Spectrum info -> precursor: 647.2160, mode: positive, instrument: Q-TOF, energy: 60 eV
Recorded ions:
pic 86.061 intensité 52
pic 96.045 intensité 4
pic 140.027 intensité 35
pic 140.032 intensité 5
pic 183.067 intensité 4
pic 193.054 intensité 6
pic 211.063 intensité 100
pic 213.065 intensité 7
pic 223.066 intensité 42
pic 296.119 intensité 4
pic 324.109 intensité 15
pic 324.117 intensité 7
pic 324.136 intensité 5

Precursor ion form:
[2M+H]+
Which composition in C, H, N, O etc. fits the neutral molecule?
C15H18ClN3O3
Which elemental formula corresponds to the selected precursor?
C30H37Cl2N6O6+
Identify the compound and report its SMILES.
O=C(NC1CCN(c2ccccc2Cl)C1=O)C1CNCCO1
